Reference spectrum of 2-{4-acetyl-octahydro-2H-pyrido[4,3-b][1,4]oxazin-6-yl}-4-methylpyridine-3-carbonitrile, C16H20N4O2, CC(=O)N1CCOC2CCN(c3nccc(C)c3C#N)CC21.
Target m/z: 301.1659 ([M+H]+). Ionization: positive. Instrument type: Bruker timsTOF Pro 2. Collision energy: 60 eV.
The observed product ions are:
peaks = {90.0343: (27, "C6H4N+"), 92.0496: (19, "C6H6N+"), 100.0762: (18, "C5H10NO+"), 117.0455: (100, "C7H5N2+"), 119.0608: (35, "C7H7N2+"), 144.0566: (22, "C8H6N3+"), 146.0725: (91, "C8H8N3+"), 158.0728: (38, "C9H8N3+"), 170.0739: 27, 171.0846: 21, 182.0842: (16, "C12H10N2+"), 183.0807: 24, 196.0879: (17, "C12H10N3+"), 197.0951: 16, 198.1029: (43, "C12H12N3+"), 216.1135: (19, "C12H14N3O+")}
CCS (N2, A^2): 165.4
